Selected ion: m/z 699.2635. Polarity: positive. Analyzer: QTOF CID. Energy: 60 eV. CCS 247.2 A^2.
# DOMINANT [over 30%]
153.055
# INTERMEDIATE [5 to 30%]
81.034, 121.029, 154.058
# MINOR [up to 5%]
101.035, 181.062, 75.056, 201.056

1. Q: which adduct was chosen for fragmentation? [2M+H]+
2. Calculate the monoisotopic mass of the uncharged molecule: 349.1274
3. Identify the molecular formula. C16H19N3O6
4. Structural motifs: ester; amide; methoxy; urea; furan
5. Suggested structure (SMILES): c1coc(CNC(=O)NCC(=O)NCc2cc(C(=O)OC)c(C)o2)c1
